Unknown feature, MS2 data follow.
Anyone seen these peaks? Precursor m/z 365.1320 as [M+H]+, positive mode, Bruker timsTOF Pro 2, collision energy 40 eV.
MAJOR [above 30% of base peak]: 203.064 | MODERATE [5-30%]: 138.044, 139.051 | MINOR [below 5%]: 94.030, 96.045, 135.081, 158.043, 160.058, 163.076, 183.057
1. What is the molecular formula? C18H18F2N2O4
2. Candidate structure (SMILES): COc1ccc2c(c1)C(NC(=O)c1cncc(OCC(F)F)c1)CCO2
